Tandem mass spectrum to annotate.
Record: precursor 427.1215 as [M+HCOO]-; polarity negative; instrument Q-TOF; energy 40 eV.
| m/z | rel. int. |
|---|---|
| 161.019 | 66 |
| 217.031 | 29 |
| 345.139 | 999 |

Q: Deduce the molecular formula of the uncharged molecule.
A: C17H23ClN4O2S
Q: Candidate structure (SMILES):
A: C1CN(CCNC(=O)c2cn(C)nc2-c2ccc(Cl)s2)CC(C)(C)O1
Q: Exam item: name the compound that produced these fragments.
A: 3-(5-chlorothiophen-2-yl)-N-[2-(2,2-dimethylmorpholin-4-yl)ethyl]-1-methyl-1H-pyrazole-4-carboxamide
